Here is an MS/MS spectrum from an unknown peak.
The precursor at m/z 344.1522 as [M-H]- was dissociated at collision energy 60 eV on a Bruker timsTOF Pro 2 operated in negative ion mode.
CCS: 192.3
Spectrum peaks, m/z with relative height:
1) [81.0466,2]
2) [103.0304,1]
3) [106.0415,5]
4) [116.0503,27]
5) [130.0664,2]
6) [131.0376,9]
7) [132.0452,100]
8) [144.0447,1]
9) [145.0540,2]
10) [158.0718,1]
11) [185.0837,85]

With [M-H]- as the ion type, we get M = 344.1522 + 1.0073 = 345.1595.
Of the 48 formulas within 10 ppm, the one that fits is C20H19N5O (+1.5 ppm, RDBE 14).
Working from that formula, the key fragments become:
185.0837 C10H9N4-, loss of C10H9NO
132.0452 C8H6NO-, loss of C12H12N4
116.0503 C8H6N-, loss of C12H12N4O
106.0415 C5H4N3-, loss of C15H14N2O
Product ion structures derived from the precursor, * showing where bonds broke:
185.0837 *Nc1cc(C)nc(-c2ccncc2)n1
132.0452 *N1C(=O)Cc2ccccc21
106.0415 *Nc1cc(C)nc(*)n1
With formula C20H19N5O, the structure that explains the spectrum is Cc1cc(NCCN2C(=O)Cc3ccccc32)nc(-c2ccncc2)n1.
